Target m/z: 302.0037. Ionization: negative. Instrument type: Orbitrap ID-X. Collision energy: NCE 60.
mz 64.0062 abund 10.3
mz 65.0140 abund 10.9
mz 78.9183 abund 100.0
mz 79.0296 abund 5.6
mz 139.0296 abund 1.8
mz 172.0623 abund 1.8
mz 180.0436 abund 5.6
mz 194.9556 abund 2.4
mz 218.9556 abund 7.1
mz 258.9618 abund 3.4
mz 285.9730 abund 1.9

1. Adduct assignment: [M-H]-
2. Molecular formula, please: C12H10BrN5
3. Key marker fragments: 78.9183 = bromide
4. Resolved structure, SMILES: CNc1ncnc2c1cnn2-c1cccc(Br)c1
